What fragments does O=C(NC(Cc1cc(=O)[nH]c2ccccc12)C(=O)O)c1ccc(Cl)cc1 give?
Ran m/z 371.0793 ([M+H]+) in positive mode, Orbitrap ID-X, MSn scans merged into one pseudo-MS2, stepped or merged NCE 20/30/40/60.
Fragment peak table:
peakList:
  75.0228: 25
  115.0541: 22
  129.0099: 16
  138.9943: 39
  139.0055: 14
  152.0493: 25
  170.0599: 45
  216.0653: 100
